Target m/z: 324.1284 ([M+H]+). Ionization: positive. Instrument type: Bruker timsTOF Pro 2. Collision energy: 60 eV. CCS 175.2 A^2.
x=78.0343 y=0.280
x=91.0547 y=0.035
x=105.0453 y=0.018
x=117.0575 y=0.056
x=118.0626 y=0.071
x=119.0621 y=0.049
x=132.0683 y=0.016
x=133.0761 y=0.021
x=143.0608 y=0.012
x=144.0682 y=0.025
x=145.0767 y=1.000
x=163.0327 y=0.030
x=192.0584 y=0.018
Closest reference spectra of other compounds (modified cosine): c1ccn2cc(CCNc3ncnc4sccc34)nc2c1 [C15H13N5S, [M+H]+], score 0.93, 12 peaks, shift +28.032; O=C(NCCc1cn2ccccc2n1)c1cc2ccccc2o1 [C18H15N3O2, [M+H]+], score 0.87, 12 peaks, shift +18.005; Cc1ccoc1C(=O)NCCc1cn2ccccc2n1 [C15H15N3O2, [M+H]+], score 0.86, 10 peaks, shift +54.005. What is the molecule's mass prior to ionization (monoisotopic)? 323.1205. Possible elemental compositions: C17H17N5S (+2.0 ppm), C9H21F3N3O4P (-3.3 ppm), C13H19F2NO6 (+9.5 ppm); 43 CHNOPSFCl formulas within 10 ppm. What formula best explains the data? C17H17N5S. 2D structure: Cc1sc2ncnc(NCCc3cn4ccccc4n3)c2c1C.
